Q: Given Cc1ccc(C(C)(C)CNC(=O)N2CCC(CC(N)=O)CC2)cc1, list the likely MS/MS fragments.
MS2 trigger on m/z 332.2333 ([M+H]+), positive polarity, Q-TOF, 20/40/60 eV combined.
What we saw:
Strong, over 30%: 82.0664 [C5H8N+], 126.0922 [C7H12NO+], 143.1185 [C7H15N2O+], 169.0978 [C8H13N2O2+], 332.2338 [C19H30N3O2+]
Medium, 5 to 30%: 81.0710 [C6H9+], 83.0503 [C5H7O+], 84.0818 [C5H10N+], 105.0710, 109.0654 [C7H9O+], 152.0714 [C8H10NO2+]
Weak, up to 5%: 79.0555 [C6H7+], 124.0763 [C7H10NO+], 186.1242 [C8H16N3O2+]
